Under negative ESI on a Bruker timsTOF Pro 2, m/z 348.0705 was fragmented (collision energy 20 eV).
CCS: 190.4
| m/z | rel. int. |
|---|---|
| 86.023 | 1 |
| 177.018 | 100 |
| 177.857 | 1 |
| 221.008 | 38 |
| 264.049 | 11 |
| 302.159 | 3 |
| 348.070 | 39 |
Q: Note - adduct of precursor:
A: [M-H]-
Q: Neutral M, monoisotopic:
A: 349.0784
Q: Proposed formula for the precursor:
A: C17H15FNO4S-
Q: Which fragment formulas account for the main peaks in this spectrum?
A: 264.049 C16H10NOS-; 177.018 C10H6FS-
Q: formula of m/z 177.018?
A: C10H6FS-
Q: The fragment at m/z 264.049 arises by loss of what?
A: CH5FO3
Q: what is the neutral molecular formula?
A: C17H16FNO4S
Q: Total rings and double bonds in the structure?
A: 10
Q: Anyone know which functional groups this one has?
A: carboxylic acid; amide; benzene ring; morpholine; thiophene; aryl fluoride
Q: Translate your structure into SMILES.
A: O=C(c1ccc(-c2ccc(F)cc2)s1)N1CCOC(CC(=O)O)C1
